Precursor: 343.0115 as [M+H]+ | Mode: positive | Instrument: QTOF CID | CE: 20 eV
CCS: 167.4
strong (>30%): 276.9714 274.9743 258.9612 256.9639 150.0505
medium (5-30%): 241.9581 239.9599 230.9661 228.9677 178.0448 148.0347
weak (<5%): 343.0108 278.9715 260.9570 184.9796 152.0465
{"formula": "C13H15BrN2O2S", "fragments": "274.9743 C10H12BrO2S+, 256.9639 C10H10BrOS+, 228.9677 C9H10BrS+, 178.0448 C10H10OS+, 150.0505 C9H10S+, 148.0347 C9H8S+", "smiles": "Cc1cc(S(=O)(=O)n2cccn2)c(C(C)C)cc1Br"}
